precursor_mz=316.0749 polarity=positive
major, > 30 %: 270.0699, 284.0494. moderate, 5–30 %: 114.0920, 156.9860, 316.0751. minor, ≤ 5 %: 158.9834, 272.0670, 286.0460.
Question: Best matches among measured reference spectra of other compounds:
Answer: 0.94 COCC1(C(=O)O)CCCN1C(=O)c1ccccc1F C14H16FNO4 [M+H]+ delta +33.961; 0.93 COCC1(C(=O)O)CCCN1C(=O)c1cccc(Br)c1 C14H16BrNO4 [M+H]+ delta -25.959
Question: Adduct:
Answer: [M+H]+
Question: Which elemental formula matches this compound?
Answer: C14H15ClFNO4
Question: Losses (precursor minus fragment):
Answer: CH4O (methanol) to 284.0494, CH2O2 (formic acid (or H2O + CO)) to 270.0699
Question: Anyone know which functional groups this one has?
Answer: carboxylic acid; amide; methoxy; benzene ring; pyrrolidine; aryl fluoride; aryl chloride
Question: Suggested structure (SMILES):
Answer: COCC1(C(=O)O)CCCN1C(=O)c1ccc(Cl)cc1F
Question: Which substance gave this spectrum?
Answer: 1-(4-chloro-2-fluorobenzoyl)-2-(methoxymethyl)pyrrolidine-2-carboxylic acid
Question: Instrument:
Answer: Bruker timsTOF Pro 2
Question: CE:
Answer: 20 eV
Question: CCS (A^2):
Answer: 163.8
